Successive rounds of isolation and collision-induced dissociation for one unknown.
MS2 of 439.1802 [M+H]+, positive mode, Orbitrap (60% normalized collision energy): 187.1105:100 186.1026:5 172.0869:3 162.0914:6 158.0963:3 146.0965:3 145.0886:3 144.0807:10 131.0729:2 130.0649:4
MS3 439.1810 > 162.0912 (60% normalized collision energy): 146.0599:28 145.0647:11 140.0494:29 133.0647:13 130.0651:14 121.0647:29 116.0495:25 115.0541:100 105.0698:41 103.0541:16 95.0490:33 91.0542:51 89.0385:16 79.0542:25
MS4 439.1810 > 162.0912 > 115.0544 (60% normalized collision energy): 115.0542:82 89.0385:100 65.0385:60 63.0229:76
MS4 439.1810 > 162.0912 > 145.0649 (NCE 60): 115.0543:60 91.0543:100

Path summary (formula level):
C23H27N4O3S+ -(C13H15N3O2S)-> C10H12NO+ -(CH5NO)-> C9H7+
C23H27N4O3S+ -(C13H15N3O2S)-> C10H12NO+ -(H3N)-> C10H9O+
{"formula": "C23H26N4O3S", "smiles": "CC(=O)N1CCc2ccc(S(=O)(=O)Nc3cc(-c4cc(C)cc(C)c4)[nH]n3)cc2CC1"}
